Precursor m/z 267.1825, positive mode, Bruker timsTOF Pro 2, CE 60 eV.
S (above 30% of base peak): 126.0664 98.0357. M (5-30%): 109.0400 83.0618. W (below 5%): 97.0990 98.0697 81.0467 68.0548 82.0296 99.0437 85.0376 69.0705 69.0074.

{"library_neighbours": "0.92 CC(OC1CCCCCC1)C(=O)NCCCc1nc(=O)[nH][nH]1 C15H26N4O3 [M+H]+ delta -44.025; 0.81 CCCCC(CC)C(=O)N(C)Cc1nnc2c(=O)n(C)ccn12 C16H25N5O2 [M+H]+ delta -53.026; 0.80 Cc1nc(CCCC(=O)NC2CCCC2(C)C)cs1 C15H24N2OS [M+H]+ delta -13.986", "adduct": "[M+H]+", "neutral_mass": "266.1743", "formula": "C13H22N4O2", "groups": "amide", "smiles": "O=C(NCCCc1nc(=O)[nH][nH]1)C1CCCCCC1", "name": "N-[3-(5-oxo-2,5-dihydro-1H-1,2,4-triazol-3-yl)propyl]cycloheptanecarboxamide"}
